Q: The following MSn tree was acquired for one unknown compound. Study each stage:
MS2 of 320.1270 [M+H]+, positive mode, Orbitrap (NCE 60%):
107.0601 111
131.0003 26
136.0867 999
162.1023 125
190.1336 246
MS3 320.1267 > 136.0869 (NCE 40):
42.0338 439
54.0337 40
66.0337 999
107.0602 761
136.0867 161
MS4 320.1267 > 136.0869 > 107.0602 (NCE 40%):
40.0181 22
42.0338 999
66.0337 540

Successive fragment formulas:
C15H19ClN5O+ -(C8H9ClN2O)-> C7H10N3+ -(CH3N)-> C6H7N2+
- Chemical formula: C15H18ClN5O
- Assigned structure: Cc1cc(N2CCC(Oc3ncc(Cl)cn3)CC2)nc(C)n1
